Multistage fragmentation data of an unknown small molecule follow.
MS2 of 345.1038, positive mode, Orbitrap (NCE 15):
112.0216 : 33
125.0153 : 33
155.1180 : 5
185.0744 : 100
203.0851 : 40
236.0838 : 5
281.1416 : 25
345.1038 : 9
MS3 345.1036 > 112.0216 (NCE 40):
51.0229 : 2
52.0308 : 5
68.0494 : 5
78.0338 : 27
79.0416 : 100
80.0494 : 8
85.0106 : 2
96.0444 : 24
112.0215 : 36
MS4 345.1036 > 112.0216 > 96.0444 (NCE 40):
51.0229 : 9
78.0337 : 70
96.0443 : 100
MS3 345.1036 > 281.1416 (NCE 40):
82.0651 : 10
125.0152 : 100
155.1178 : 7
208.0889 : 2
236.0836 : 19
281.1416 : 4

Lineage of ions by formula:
C15H22ClN2O3S+ -(C10H16ClNO3)-> C5H6NS+
{"adduct": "[M+H]+", "formula": "C15H21ClN2O3S", "smiles": "c1(Cl)ccc(CS(=O)(=O)N2CCC(C(=O)N(C)C)CC2)cc1"}
